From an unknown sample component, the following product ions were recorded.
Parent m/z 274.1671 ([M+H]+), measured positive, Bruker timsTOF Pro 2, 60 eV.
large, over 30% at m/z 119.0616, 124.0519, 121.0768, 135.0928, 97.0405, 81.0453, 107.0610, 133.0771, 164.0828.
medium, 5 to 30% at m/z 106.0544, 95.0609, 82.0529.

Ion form [M+H]+; neutral M computed as 274.1671 - 1.0073 = 273.1598.
Candidate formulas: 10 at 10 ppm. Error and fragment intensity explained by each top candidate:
C11H20FN5O2 -1.0 ppm, 74%
C6H21ClFN9 +2.1 ppm, 48%
C12H24N3O2P -2.9 ppm, 74%
C14H19N5O +3.2 ppm, 96%
C11H23N5OS -9.2 ppm, 69%
Highest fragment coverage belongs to C14H19N5O, which deviates by +3.2 ppm and has RDBE 8.
Fragment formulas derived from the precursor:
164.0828 C8H10N3O+, loss of C6H10N2
135.0928 C8H11N2+, loss of C6H9N3O
133.0771 C8H9N2+, loss of C6H11N3O
124.0519 C5H6N3O+, loss of C9H14N2
121.0768 C7H9N2+, loss of C7H11N3O
119.0616 C7H7N2+, loss of C7H13N3O
107.0610 C6H7N2+, loss of C8H13N3O
97.0405 C4H5N2O+, loss of C10H15N3
81.0453 C4H5N2+, loss of C10H15N3O
These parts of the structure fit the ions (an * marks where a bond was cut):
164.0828 *C(*)CNc1nccn(CC)c1=O
135.0928 *CC1CCc2nccn2C1
133.0771 *CC1CCc2nccn2C1
121.0768 *C1CCc2nccn2C1
Hence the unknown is c1(=O)c(NCC2CCc3nccn3C2)nccn1CC, corresponding to C14H19N5O.
Stereochemistry: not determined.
